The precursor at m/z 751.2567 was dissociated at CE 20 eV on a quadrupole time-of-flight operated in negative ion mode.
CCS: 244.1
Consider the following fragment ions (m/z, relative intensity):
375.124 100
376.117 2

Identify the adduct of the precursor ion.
[2M-H]-
Formula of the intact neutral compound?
C16H20N6O3S
